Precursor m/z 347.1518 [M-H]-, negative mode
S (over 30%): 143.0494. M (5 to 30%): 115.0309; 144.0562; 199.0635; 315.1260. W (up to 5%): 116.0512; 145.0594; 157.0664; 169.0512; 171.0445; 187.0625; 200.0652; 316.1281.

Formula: C20H20N4O2
Fragments: 315.1260 C19H15N4O-, 199.0635 C10H7N4O-, 169.0512 C9H5N4-, 143.0494 C10H7O-
Smiles: O=C(c1ccc(-c2ncn[nH]2)cc1)N1CCC(CO)(c2ccccc2)C1
Instrument: Bruker timsTOF Pro 2
Collision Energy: 60 eV
Ccs: 194.2
